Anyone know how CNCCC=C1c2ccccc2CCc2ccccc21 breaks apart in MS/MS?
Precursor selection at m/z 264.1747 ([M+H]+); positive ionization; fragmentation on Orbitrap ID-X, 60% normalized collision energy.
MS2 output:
70.0651 | 17
79.0543 | 9
91.0543 | 100
103.0543 | 9
105.0700 | 56
115.0543 | 19
117.0700 | 52
129.0700 | 14
155.0857 | 11
178.0780 | 18
179.0858 | 11
191.0858 | 35
203.0859 | 26
204.0939 | 12
217.1017 | 10
218.1093 | 11
